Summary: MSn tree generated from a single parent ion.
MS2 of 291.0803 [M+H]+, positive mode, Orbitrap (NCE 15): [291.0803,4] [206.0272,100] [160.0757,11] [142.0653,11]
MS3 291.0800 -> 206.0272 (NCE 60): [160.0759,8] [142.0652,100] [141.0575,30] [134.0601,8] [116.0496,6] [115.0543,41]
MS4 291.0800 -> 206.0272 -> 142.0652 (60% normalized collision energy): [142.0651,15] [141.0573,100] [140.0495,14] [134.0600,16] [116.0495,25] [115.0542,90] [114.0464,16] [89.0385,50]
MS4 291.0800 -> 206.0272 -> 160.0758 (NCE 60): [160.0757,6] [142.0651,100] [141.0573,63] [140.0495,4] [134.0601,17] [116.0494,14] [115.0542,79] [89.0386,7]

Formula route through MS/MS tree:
C14H15N2O3S+ -(C4H7NO)-> C10H8NO2S+ -(O2S)-> C10H8N+
formula	C14H14N2O3S
smiles	O=C(NS(=O)(=O)Cc1cccc2cccnc12)C1CC1
